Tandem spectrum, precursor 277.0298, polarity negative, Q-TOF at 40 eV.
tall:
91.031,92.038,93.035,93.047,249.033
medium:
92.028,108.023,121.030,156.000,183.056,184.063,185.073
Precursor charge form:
[M-H]-
Provide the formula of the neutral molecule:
C12H10N2O4S
Write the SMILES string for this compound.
O=S(=O)(Nc1cccnc1)c1ccc2c(c1)OCO2
